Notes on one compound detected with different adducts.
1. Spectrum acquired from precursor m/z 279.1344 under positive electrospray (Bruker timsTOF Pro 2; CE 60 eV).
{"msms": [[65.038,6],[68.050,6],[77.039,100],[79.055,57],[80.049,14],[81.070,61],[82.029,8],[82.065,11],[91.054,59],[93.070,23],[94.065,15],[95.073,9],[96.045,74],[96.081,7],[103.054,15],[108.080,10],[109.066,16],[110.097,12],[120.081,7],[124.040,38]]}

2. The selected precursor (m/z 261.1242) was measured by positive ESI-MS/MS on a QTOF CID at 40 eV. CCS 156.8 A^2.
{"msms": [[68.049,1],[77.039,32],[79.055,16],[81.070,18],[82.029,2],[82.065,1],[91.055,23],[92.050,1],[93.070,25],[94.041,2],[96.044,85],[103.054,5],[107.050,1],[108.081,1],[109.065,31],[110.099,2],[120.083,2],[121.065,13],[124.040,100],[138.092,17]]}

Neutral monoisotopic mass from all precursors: 278.1271 from 279.1344 as [M+H]+; 278.1275 from 261.1242 as [M+H-H2O]+.
Formula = C14H18N2O4
Fragments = from the [M+H-H2O]+ precursor, 124.040 C6H6NO2+; 109.065 C7H9O+; 96.044 C5H6NO+; 93.070 C7H9+; 77.039 C6H5+
Smiles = Cc1cc(CC(=O)N2CCC3(CC2)CC3C(=O)O)no1
